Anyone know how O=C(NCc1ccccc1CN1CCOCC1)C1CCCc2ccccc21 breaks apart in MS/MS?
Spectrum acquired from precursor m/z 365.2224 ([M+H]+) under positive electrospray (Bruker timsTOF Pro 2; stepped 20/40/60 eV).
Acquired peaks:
#m/z, Intensität
91.0546, 15
93.0704, 5
105.0704, 9
116.0625, 3
120.0813, 47
129.0703, 4
131.0861, 72
190.1230, 5
278.1544, 10
365.2230, 100
Collision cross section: 186.0
